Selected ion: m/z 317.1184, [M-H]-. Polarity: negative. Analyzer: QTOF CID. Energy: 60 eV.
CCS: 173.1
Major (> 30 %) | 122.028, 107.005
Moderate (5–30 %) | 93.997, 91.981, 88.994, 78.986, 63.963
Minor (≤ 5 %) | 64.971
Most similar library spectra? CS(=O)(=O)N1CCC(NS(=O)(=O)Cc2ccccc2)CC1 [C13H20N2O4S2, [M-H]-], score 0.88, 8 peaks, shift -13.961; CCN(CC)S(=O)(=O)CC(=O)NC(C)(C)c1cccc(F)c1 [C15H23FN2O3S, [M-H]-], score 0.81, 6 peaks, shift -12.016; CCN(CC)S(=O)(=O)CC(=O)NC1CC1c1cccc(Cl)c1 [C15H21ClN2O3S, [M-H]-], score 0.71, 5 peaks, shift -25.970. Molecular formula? C13H22N2O5S. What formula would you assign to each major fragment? 122.028 C3H8NO2S-, 107.005 C2H5NO2S-, 93.997 CH4NO2S-, 91.981 CH2NO2S-, 88.994 C2H3NOS-, 78.986 CH3O2S-, 63.963 O2S-. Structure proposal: C1(C(=O)N2CCC(N(CC)S(C)(=O)=O)CC2)CC1C(=O)O.
